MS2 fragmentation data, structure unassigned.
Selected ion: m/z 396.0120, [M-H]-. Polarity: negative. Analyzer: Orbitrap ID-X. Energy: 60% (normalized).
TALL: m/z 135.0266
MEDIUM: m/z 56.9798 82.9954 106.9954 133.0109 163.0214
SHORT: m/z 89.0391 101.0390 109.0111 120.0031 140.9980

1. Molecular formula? C17H16ClNO4S2
2. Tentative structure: COc1ccc(S(=O)(=O)NCC(c2ccco2)c2cccs2)cc1Cl
